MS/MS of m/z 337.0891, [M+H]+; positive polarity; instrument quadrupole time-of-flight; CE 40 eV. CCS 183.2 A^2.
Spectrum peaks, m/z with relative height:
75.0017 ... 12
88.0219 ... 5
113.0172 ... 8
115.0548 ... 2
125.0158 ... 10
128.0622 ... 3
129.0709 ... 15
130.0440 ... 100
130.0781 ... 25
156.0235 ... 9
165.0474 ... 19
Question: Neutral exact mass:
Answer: 336.0812
Question: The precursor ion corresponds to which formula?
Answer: C15H18ClN4OS+
Question: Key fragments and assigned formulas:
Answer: 156.0235 C5H6N3OS+, 130.0781 C10H10+, 130.0440 C4H8N3S+, 129.0709 C10H9+, 125.0158 C7H6Cl+, 113.0172 C4H5N2S+
Question: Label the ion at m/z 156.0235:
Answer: C5H6N3OS+
Question: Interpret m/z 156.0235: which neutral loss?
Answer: C10H12ClN
Question: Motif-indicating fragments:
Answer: 125.0158 = chlorobenzyl
Question: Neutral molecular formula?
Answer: C15H17ClN4OS
Question: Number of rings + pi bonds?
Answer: 9
Question: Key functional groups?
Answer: urea; benzene ring; aryl chloride
Question: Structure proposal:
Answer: CCc1nnc(NC(=O)NC(c2ccc(Cl)cc2)C2CC2)s1
